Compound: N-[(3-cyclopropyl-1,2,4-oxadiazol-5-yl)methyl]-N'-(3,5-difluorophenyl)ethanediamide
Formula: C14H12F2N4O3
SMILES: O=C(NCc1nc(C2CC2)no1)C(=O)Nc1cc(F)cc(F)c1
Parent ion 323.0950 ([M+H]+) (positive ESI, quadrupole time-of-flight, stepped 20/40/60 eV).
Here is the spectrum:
**DOMINANT (>30%)** 83.060, 128.031, 156.026, 213.047, 323.096
**INTERMEDIATE (5-30%)** 101.020, 109.040, 113.020, 123.056, 130.046, 140.082, 166.061
CCS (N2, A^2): 178.4
